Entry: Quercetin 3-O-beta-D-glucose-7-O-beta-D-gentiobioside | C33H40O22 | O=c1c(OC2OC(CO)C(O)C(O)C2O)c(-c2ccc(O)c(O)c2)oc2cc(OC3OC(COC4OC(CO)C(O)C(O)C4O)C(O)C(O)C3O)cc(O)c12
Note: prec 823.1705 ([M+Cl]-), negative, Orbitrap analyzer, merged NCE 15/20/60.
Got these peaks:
299.0197  100 C15H7O7-
301.0355  61 C15H9O7-
300.0275  45 C15H8O7-
271.0247  40 C14H7O6-
151.0033  9 C7H3O4-
272.0330  6 C14H8O6-
787.1916  4 C33H39O22-
243.0299  4
178.9979  3
